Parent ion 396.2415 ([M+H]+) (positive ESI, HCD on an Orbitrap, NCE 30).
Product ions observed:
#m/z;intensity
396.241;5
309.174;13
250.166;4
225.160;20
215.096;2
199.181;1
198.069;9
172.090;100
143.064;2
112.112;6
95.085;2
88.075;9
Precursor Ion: C19H34N5O2S+
Neutral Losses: C4H9NO (morpholine) to 309.174
Formula: C19H33N5O2S
Rdbe: 6
Groups: tertiary amine; urea; morpholine
Smiles: CC(C)(C)c1nnc(CNC(=O)NCC2(N3CCOCC3)CCCCC2)s1
